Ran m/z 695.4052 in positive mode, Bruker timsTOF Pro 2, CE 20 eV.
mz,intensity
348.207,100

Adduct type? [2M+H]+. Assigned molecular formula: C22H25N3O. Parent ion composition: C44H51N6O2+.
